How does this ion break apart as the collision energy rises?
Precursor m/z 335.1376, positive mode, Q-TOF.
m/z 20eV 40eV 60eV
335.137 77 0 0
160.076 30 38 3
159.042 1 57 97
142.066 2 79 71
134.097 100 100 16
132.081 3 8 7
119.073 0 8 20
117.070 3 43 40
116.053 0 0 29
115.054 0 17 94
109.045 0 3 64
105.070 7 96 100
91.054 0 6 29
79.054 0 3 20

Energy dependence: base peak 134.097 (C9H12N+) at low CE -> 105.070 (C8H9+) at high CE.
1. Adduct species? [M+H]+
2. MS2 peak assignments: 160.076 C10H10NO+, 159.042 C8H6F3+, 142.066 C10H8N+, 134.097 C9H12N+, 119.073 C8H9N+, 117.070 C9H9+, 115.054 C9H7+, 109.045 C7H6F+
3. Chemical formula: C18H17F3N2O
4. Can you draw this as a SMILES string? O=C(NCc1cccc(C(F)(F)F)c1)N1CCc2ccccc2C1
